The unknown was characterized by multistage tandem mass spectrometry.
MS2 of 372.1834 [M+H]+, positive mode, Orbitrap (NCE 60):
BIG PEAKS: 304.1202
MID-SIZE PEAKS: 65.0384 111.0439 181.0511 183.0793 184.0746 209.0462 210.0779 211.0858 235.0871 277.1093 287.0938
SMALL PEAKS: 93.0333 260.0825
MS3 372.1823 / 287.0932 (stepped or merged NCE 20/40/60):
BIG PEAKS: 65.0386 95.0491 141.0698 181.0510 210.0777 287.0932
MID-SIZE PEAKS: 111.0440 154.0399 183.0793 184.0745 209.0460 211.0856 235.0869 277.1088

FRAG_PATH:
C22H22N5O+, minus C5H11N gives C17H11N4O+
Which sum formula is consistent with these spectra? C22H21N5O. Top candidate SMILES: Nc1ncnc2c1c(-c1ccc(Oc3ccccc3)cc1)nn2C1CCCC1.
